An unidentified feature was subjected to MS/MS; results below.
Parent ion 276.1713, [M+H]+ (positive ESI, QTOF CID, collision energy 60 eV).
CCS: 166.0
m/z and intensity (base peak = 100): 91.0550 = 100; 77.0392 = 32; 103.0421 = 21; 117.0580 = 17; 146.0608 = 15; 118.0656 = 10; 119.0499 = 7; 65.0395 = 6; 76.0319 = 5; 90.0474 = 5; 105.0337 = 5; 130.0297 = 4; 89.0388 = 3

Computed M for [M+H]+: 276.1713 - 1.0073 = 275.1640
We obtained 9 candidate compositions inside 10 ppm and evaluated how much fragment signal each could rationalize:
C8H21N9S -0.1 ppm, 57%
C15H21N3O2 +2.3 ppm, 93%
C8H18FN9O +8.0 ppm, 82%
Taking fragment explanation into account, C15H21N3O2 ranks highest (+2.3 ppm; RDBE 7).
Fragments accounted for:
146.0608 C9H8NO+, loss of C6H14N2O
119.0499 C8H7O+, loss of C7H15N3O
118.0656 C8H8N+, loss of C7H14N2O2
117.0580 C8H7N+, loss of C7H15N2O2
103.0421 C7H5N+, loss of C8H17N2O2
91.0550 C7H7+, loss of C8H15N3O2; benzyl/tropylium
77.0392 C6H5+, loss of C9H17N3O2; phenyl
76.0319 C6H4+, loss of C9H18N3O2
65.0395 C5H5+, loss of C10H17N3O2
Fragment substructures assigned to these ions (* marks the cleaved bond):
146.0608 *Cc1ccc(OC)c(C#N)c1
119.0499 *Cc1ccc(OC)c(*)c1
118.0656 *Cc1ccc(*)c(C#N)c1
117.0580 *Cc1ccc(*)c(C#N)c1
Confirmed: C(#N)c1cc(CNCC2CN(C)CCO2)ccc1OC (C15H21N3O2).
Note: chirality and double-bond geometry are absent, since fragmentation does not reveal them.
